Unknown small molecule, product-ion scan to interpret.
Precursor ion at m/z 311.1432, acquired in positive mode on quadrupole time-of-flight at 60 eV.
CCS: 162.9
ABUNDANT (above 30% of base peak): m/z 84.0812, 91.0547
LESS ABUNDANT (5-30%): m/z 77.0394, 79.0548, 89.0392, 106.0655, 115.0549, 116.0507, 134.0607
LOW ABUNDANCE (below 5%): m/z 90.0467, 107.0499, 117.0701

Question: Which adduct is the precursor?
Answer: [M+H]+
Question: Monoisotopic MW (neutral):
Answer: 310.1351
Question: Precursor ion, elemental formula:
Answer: C15H23N2O3S+
Question: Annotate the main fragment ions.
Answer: 134.0607 C8H8NO+; 116.0507 C8H6N+; 106.0655 C7H8N+; 91.0547 C7H7+; 89.0392 C7H5+; 84.0812 C5H10N+; 79.0548 C6H7+; 77.0394 C6H5+
Question: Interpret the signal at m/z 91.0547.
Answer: C7H7+
Question: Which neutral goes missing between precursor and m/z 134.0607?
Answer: C7H15NO2S
Question: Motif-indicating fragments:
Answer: 91.0547 = benzyl/tropylium; 84.0812 = tetrahydropyridinium (piperidine type); 77.0394 = phenyl
Question: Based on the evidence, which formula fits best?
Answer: C15H22N2O3S
Question: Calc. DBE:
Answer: 6
Question: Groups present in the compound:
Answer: amide, sulfonamide, benzene ring, piperidine
Question: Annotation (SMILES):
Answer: C1CCN(S(=O)(=O)c2cccc(CNC(=O)CC)c2)CC1
